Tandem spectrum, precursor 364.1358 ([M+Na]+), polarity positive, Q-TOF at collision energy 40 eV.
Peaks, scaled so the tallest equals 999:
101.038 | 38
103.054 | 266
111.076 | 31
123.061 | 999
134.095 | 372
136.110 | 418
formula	C17H24FNO3S
smiles	CC1CCCC(C)N1C(=O)CS(=O)(=O)C(C)c1cccc(F)c1
name	1-(2,6-dimethylpiperidin-1-yl)-2-[1-(3-fluorophenyl)ethanesulfonyl]ethan-1-one
